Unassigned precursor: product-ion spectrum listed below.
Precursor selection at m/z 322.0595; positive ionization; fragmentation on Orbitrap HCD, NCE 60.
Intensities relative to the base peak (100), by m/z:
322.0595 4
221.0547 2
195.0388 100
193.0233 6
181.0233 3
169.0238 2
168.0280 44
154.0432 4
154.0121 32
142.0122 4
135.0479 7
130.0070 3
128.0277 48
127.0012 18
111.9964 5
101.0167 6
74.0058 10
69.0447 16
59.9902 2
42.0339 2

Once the [M+H]+ adduct is accounted for, M = 322.0595 - 1.0073 = 321.0522 Da.
Elemental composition C13H12FN5S2 (+1.3 ppm, RDBE 10), picked from 38 formulas within 5 ppm.
Interpreting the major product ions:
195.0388 C9H8FN2S+, loss of C4H5N3S
193.0233 C9H6FN2S+, loss of C4H7N3S
154.0121 C7H5FNS+, loss of C6H8N4S
128.0277 C4H6N3S+, loss of C9H7FN2S
111.9964 C3H2N3S+, loss of C10H11FN2S
Confirmed: Fc1ccc2nc(N3CCN(c4cnsn4)CC3)sc2c1 (C13H12FN5S2).
